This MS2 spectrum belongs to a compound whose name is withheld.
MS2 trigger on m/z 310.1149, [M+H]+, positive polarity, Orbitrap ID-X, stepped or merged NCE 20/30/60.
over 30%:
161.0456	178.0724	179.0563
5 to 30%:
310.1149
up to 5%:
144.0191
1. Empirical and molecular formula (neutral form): C12H15N5O5
2. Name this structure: sangivamycin
3. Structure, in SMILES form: NC(=O)c1cn(C2OC(CO)C(O)C2O)c2ncnc(N)c12
